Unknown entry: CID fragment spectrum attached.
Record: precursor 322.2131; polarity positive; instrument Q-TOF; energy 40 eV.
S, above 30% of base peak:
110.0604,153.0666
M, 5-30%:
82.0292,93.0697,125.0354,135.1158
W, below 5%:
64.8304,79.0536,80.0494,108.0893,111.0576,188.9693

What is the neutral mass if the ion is [M+H]+? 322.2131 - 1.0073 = 321.2058 Da.
10 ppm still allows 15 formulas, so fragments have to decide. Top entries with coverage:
C10H27N9OS -0.3 ppm, 87%
C17H27N3O3 +1.8 ppm, 93%
C11H28N7O2P +5.0 ppm, 50%
C10H24FN9O2 +6.6 ppm, 50%
With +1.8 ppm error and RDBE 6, C17H27N3O3 fits the fragments better than the alternatives.
Key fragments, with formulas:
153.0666 C7H9N2O2+, loss of C10H19NO
135.1158 C10H15+, loss of C7H13N3O3
125.0354 C5H5N2O2+, loss of C12H23NO
110.0604 C6H8NO+, loss of C11H20N2O2
93.0697 C7H9+, loss of C10H19N3O3
82.0292 C4H4NO+, loss of C13H24N2O2
79.0536 C6H7+, loss of C11H21N3O3
The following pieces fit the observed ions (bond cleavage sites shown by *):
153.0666 *Cc1cn(CC)c(=O)[nH]c1=O
Formula C17H27N3O3 - structure CCn1cc(CNC(=O)CCCC2CCCCC2)c(=O)[nH]c1=O.
